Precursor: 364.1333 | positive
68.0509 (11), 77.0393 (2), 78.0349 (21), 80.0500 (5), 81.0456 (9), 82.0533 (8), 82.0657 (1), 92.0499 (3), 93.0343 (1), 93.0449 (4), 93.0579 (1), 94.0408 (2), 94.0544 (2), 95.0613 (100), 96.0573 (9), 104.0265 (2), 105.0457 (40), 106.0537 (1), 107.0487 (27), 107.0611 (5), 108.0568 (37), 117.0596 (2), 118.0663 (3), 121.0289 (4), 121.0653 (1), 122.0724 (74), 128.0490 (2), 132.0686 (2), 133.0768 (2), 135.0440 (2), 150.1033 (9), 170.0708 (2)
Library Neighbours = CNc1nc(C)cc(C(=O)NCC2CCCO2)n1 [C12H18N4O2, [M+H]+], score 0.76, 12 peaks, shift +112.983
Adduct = [M+H]+
Formula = C17H21N3O4S
Fragments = 150.1033 C8H12N3+, 122.0724 C6H8N3+, 121.0289 C7H5O2+, 107.0611 C6H7N2+, 107.0487 C7H7O+, 105.0457 C6H5N2+, 92.0499 C6H6N+
Smiles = CCC(C)n1ncc(NS(=O)(=O)c2ccc(C(=O)O)cc2)c1C1CC1
Name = 4-{[1-(butan-2-yl)-5-cyclopropyl-1H-pyrazol-4-yl]sulfamoyl}benzoic acid
Instrument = Bruker timsTOF Pro 2
Collision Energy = 60 eV
Ccs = 187.0
